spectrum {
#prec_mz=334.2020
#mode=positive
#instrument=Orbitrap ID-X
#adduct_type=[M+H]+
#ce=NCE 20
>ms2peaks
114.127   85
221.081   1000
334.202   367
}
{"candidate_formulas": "C12H24F5N5 (-1.4 ppm), C19H27NO4 (+2.1 ppm), C17H29F2NOS (+2.8 ppm), C14H28ClN5O2 (+4.7 ppm); 9 CHNOPSFCl formulas within 5 ppm", "formula": "C19H27NO4", "fragments": "221.081 C12H13O4+; 114.127 C7H16N+", "rdbe": "7", "smiles": "COc1cc(C=CC(=O)N2CCCCCCC2)cc(OC)c1OC", "name": "Cinoctramide"}
